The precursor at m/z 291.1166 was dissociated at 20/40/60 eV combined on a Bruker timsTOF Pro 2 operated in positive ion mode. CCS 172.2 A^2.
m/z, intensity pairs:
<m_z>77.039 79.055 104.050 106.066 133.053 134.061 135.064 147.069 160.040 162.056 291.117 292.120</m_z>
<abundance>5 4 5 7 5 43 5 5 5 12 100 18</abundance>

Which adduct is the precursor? [M+H]+. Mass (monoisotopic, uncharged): 290.1089. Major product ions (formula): 162.056 C9H8NO2+; 160.040 C9H6NO2+; 134.061 C8H8NO+; 133.053 C8H7NO+; 106.066 C7H8N+; 104.050 C7H6N+; 79.055 C6H7+. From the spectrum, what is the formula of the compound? C15H18N2O2S. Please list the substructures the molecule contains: amide; thioether; pyridine; furan. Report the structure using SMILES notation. Cc1ccc2oc(C(=O)N3CCSC(C)(C)C3)cc2n1.
